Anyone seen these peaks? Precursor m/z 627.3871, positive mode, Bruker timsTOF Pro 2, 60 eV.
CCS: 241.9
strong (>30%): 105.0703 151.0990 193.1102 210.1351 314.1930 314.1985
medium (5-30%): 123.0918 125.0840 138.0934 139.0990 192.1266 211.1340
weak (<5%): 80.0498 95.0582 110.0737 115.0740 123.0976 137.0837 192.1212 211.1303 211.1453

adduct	[2M+H]+
formula	C17H23N5O
smiles	C(CC(=O)NC(C)c1ccccc1)N1CCn2c(C)nnc2C1
